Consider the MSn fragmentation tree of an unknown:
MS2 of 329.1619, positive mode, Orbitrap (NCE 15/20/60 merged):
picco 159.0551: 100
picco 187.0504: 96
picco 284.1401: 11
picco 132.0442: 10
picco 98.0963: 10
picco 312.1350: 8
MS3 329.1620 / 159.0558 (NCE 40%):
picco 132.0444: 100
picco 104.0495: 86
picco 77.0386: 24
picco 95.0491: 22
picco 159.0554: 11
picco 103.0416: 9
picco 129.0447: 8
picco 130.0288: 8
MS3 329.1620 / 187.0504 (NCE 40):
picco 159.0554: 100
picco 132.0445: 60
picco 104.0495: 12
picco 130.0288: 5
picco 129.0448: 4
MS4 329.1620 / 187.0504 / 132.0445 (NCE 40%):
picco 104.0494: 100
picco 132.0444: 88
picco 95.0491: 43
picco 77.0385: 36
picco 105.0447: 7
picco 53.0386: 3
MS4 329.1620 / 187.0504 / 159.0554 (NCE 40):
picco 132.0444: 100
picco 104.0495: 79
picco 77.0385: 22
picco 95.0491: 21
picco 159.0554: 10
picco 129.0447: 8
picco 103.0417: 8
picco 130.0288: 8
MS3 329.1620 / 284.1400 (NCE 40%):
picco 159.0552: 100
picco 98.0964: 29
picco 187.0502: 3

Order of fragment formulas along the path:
C17H21N4O3+, minus C8H14N2O2 gives C9H7N2O+
C17H21N4O3+, minus C7H14N2O gives C10H7N2O2+, minus C2HNO gives C8H6NO+
C17H21N4O3+, minus C7H14N2O gives C10H7N2O2+, minus CO gives C9H7N2O+
C17H21N4O3+, minus CH3NO gives C16H18N3O2+
ADDUCT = [M+H]+
FORMULA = C17H20N4O3
SMILES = NC(=O)C1(NC(=O)Cn2ncc3ccccc3c2=O)CCCCC1
